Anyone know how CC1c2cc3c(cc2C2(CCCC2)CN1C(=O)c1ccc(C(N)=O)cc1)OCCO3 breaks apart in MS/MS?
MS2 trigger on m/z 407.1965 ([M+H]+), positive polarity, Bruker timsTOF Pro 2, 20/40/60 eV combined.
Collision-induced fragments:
75.0229 30 C6H3+
81.0699 47 C6H9+
91.0543 38 C7H7+
103.0181 242 C7H3O+
105.0336 25 C7H5O+
120.0446 117 C7H6NO+
121.0653 24 C8H9O+
123.0443 27 C7H7O2+
148.0399 793 C8H6NO2+
149.0602 774 C9H9O2+
163.0760 290 C10H11O2+
175.0757 28 C11H11O2+
187.0757 29 C12H11O2+
191.0821 124 C10H11N2O2+
217.1228 53 C14H17O2+
407.1971 999 C24H27N2O4+
Ion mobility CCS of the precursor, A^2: 203.4
